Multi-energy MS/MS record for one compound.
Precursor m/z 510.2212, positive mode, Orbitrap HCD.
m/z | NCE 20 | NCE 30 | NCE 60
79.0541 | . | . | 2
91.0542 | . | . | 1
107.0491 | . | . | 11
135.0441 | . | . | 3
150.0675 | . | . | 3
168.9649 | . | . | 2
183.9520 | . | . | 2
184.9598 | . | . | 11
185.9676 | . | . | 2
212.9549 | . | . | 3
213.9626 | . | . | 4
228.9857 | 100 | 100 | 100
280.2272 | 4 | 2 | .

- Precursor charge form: [M]+
- Note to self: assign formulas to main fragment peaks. 228.9857 C9H10BrO2+; 184.9598 C7H6BrO+; 107.0491 C7H7O+
- Suggest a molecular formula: C26H41BrNO4+
- Compound: Pinaverium
- Assigned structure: COc1cc(Br)c(C[N+]2(CCOCCC3CCC4CC3C4(C)C)CCOCC2)cc1OC
